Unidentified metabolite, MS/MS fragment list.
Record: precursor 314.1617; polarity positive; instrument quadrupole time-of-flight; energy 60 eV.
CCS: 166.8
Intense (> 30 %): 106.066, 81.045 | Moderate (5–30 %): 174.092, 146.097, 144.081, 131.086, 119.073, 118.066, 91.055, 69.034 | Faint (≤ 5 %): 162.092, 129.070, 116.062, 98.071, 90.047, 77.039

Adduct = [M+H]+
Formula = C16H19N5O2
Smiles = O=C(NCc1ccc(N2CCCC2=O)cc1)NCc1cc[nH]n1
Name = 1-{[4-(2-oxopyrrolidin-1-yl)phenyl]methyl}-3-[(1H-pyrazol-3-yl)methyl]urea
